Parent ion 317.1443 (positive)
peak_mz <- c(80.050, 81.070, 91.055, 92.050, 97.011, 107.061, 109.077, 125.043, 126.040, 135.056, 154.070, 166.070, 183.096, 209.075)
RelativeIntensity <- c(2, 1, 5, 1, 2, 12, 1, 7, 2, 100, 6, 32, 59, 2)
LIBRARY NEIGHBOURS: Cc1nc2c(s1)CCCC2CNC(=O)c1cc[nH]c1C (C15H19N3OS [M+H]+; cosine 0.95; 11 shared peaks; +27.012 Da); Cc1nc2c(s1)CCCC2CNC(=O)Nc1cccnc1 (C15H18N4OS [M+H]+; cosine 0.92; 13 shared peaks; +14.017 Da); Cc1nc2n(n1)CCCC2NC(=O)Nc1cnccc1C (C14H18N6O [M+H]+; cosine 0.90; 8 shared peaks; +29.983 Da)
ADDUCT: [M+H]+
FORMULA: C16H20N4OS
FRAGMENTS: 183.096 C9H15N2S+; 166.070 C9H12NS+; 154.070 C8H12NS+; 135.056 C7H7N2O+; 125.043 C7H9S+; 107.061 C6H7N2+
GROUPS: urea, pyridine, thiazole
SMILES: O=C(NCC1CCCc2sc(C)nc21)Nc1cnccc1C
INSTRUMENT: Bruker timsTOF Pro 2
COLLISION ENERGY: stepped 20/40/60 eV
CCS: 246.2
